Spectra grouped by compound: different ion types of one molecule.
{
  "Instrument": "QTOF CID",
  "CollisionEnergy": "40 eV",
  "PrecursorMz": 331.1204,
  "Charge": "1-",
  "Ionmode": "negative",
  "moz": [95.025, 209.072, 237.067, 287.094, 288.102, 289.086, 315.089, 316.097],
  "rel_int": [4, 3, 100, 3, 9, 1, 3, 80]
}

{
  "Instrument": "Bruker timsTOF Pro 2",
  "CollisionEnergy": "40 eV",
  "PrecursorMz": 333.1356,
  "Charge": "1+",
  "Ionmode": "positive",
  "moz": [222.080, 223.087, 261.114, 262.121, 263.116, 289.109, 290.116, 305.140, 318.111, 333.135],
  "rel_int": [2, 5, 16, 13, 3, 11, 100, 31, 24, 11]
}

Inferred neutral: 332.1277 from 331.1204 as [M-H]-; 332.1283 from 333.1356 as [M+H]+
formula: C19H16N4O2
fragments: from the [M-H]- precursor, 316.097 C18H12N4O2-, 315.089 C18H11N4O2-, 237.067 C14H9N2O2-, 95.025 C4H3N2O-
smiles: COc1cc2nc(-c3ccc(Oc4cnccn4)cc3)[nH]c2cc1C
